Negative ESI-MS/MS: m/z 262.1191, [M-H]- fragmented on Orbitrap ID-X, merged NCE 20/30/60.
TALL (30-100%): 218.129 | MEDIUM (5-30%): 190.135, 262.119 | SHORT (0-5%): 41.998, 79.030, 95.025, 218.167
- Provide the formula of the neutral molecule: C13H17N3O3
- For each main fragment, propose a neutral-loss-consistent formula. 218.129 C12H16N3O-, 190.135 C11H16N3-, 79.030 C4H3N2-
- Notes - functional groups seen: carboxylic acid, amide
- Structure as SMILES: O=C(NC(C(=O)O)C1CCCCC1)c1cnccn1
